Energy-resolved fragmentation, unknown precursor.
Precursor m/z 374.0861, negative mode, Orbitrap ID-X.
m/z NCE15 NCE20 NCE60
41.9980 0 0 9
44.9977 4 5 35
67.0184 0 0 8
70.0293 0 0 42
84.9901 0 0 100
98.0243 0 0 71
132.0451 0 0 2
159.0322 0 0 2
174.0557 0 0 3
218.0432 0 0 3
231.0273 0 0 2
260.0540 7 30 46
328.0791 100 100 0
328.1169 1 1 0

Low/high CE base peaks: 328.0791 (C15H13F3NO4-) / 84.9901 (CF3O-).
What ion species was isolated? [M+HCOO]-
Key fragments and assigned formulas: 328.0791 C15H13F3NO4-; 260.0540 C11H9F3NO3-; 98.0243 C4H4NO2-; 84.9901 CF3O-; 70.0293 C3H4NO-
Composition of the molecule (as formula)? C15H14F3NO4
Structure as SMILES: CC(O)(CNC(=O)c1ccc(OC(F)(F)F)cc1)c1ccco1
